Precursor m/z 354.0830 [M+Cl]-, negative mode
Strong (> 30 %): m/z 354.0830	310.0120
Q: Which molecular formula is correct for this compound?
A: C13H16F3N3O3
Q: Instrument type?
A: Orbitrap ID-X
Q: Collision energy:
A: NCE 15/20/60 merged
